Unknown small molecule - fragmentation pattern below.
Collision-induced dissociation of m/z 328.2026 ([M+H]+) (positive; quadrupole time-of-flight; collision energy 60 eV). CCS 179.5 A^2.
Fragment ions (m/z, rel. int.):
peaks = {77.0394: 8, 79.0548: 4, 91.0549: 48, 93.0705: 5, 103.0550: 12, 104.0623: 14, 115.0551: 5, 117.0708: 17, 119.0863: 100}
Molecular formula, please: C19H25N3O2. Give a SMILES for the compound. c1(C)cccc(C)c1CN1CC(C(=O)O)C(c2cnn(C)c2C)C1.
